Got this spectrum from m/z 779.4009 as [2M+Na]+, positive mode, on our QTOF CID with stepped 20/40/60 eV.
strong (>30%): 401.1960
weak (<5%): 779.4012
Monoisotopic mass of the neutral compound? 378.2056
What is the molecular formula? C22H26N4O2
